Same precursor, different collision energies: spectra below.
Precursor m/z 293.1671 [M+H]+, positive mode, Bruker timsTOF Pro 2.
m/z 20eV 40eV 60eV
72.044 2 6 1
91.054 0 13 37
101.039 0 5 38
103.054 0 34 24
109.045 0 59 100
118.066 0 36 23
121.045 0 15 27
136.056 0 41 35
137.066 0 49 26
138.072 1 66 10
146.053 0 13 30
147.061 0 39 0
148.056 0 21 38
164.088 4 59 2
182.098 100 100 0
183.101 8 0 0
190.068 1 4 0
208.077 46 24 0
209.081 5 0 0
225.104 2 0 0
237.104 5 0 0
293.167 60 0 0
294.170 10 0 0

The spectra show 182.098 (C10H13FNO+) as the strongest signal at low energy, with 109.045 (C7H6F+) taking its place at high energy.
- Product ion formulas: 208.077 C11H11FNO2+; 182.098 C10H13FNO+; 164.088 C10H11FN+; 148.056 C9H7FN+; 147.061 C10H8F+; 146.053 C10H7F+; 138.072 C8H9FN+; 137.066 C8H8FN+
- What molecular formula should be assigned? C16H21FN2O2
- Tentative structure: O=C(NCCC1CC1)N1CCOC(c2cccc(F)c2)C1
